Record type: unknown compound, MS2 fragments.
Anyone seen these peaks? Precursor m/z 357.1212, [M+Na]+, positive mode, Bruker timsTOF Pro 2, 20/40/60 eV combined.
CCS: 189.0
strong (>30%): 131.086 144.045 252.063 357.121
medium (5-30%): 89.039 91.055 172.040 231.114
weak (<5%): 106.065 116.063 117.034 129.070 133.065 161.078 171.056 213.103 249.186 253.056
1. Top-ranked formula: C20H18N2O3
2. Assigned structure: CC(OC(=O)c1nc(-c2ccccc2)oc1C1CC1)c1ccccn1
3. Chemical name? 1-(pyridin-2-yl)ethyl 5-cyclopropyl-2-phenyl-1,3-oxazole-4-carboxylate
